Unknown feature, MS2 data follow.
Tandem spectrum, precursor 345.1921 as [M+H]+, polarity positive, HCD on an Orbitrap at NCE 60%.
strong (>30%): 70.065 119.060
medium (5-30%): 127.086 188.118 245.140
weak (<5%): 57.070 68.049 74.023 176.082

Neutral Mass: 344.1848
Neutral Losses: C5H8O2 (C5H8O2 (Boc group as isobutene + CO2)) to 245.140
Formula: C18H24N4O3
Groups: amide; carbamate; benzene ring; pyrrolidine; imidazole
Smiles: c1cccc2c1ncn2C1CCN(C(=O)CNC(=O)OC(C)(C)C)C1
